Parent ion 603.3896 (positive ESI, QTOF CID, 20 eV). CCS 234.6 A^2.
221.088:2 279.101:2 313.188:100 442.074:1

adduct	[2M+Na]+
formula	C17H26N2O2
precursor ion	C34H52N4NaO4+
